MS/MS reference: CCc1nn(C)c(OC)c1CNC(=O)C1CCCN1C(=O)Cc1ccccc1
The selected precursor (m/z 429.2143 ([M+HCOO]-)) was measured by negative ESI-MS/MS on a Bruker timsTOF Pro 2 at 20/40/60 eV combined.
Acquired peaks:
picco 383.2092 int. 59 C21H27N4O3-
picco 265.1675 int. 100 C13H21N4O2-
picco 152.0828 int. 20 C7H10N3O-
picco 139.0894 int. 2 C7H11N2O-
picco 117.0344 int. 2 C8H5O-
Collision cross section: 202.5
